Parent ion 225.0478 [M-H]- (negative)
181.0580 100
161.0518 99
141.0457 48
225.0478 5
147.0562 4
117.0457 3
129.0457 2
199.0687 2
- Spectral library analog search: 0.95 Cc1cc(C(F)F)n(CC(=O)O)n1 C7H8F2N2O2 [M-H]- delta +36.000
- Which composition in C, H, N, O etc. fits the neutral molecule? C10H8F2N2O2
- Identify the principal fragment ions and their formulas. 181.0580 C9H7F2N2-; 161.0518 C9H6FN2-; 141.0457 C9H5N2-
- Proposed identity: 2,2-difluoro-2-(1-methyl-1H-1,3-benzodiazol-2-yl)acetic acid
- Output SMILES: FC(F)(C(=O)O)c1nc2ccccc2n1C
- Instrument: Orbitrap ID-X
- Which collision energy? NCE 20
